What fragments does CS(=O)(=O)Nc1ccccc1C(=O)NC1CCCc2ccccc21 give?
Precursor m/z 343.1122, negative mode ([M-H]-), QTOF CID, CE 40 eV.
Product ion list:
m/z 91.0431 -> I=3 / 91.0561 -> I=3 / 92.0512 -> I=11 / 117.0461 -> I=100 / 135.0562 -> I=100 / 265.1350 -> I=80 / 343.1117 -> I=5
